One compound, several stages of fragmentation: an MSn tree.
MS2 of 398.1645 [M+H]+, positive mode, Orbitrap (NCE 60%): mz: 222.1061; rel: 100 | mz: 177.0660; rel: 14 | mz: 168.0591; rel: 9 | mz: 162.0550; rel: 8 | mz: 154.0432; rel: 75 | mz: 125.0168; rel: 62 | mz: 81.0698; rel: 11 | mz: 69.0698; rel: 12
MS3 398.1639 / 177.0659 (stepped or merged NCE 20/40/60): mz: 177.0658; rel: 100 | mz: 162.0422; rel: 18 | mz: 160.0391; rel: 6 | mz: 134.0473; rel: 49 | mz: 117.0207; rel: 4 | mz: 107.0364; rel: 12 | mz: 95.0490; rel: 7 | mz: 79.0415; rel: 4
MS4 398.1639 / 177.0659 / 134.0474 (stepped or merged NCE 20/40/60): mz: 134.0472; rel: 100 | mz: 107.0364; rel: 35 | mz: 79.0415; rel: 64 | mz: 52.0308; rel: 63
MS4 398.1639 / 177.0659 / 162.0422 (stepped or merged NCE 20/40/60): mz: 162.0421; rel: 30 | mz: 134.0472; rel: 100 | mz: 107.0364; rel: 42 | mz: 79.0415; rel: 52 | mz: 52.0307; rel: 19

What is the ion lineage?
C20H24N5O2S+, minus C11H15N3S gives C9H9N2O2+, minus C2H3O gives C7H6N2O+
C20H24N5O2S+, minus C11H15N3S gives C9H9N2O2+, minus CH3 gives C8H6N2O2+
Question: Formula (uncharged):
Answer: C20H23N5O2S
Question: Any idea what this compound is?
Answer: 3-{[1-(5-cyclopropyl-1,3,4-thiadiazol-2-yl)piperidin-4-yl]methyl}-7-methoxy-3,4-dihydroquinazolin-4-one
Question: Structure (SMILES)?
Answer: COc1ccc2c(=O)n(CC3CCN(c4nnc(C5CC5)s4)CC3)cnc2c1
